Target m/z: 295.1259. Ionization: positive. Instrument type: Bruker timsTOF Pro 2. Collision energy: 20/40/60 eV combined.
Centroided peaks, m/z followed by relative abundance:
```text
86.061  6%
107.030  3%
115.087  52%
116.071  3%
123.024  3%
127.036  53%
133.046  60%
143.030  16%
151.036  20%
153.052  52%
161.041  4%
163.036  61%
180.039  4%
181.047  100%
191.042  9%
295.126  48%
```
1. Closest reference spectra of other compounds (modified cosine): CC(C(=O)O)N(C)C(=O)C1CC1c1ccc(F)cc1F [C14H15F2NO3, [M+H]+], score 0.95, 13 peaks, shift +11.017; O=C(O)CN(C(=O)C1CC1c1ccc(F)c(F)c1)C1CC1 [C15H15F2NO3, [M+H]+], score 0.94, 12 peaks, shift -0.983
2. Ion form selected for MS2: [M+H]+
3. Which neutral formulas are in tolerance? C16H20FO2P (+0.4 ppm), C15H16F2N2O2 (+2.2 ppm), C12H20ClF5 (+4.3 ppm), C18H15FN2O (+6.1 ppm), C8H13F3N8O (+7.4 ppm); 30 CHNOPSFCl formulas within 10 ppm
4. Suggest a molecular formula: C15H16F2N2O2
5. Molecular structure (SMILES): c1cc(F)cc(F)c1C1CC1C(=O)N1CC(C)(C(N)=O)C1
6. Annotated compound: rac-1-[(1R,2R)-2-(2,4-difluorophenyl)cyclopropanecarbonyl]-3-methylazetidine-3-carboxamide
